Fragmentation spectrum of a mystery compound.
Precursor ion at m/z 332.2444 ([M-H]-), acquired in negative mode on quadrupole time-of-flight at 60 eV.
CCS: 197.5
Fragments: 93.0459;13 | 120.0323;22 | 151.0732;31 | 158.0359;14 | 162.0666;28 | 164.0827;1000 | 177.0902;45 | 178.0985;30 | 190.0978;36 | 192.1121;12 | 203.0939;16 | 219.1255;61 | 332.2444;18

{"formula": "C18H31N5O", "smiles": "CC1CC(CN2CCC(c3nc(C(=O)N(C)C)c[nH]3)CC2)CCN1"}
